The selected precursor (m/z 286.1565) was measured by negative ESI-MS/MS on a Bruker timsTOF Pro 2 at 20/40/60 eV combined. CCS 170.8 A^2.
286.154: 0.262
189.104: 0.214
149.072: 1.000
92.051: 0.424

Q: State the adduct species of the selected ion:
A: [M-H]-
Q: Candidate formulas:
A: C9H21N9S (-1.0 ppm), C16H21N3O2 (+1.4 ppm), C14H26NO3P (-4.4 ppm), C15H26ClNO2 (-5.0 ppm), C10H23F2N3O4 (-6.6 ppm); 14 CHNOPSFCl formulas within 10 ppm
Q: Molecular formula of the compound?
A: C16H21N3O2
Q: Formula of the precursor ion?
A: C16H20N3O2-
Q: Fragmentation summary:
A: 189.104 C11H13N2O-, 149.072 C8H9N2O-, 92.051 C6H6N-
Q: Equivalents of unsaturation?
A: 8
Q: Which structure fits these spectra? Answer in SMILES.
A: CCC(NCC(=O)Nc1ccccc1)c1c(C)noc1C
